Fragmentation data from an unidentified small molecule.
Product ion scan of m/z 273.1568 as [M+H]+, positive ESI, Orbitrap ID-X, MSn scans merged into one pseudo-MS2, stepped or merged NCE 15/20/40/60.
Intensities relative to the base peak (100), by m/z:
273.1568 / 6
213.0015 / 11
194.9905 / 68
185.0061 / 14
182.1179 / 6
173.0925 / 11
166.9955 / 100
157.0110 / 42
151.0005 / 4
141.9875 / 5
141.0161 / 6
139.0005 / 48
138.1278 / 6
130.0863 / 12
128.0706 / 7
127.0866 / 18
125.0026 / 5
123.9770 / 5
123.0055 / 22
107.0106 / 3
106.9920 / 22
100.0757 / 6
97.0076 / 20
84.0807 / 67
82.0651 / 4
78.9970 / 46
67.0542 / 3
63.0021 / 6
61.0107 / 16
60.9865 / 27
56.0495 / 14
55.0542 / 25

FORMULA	C11H20N4O4
SMILES	C(=O)(O)C(N)CCCCNC(=O)OCCC1(C)N=N1
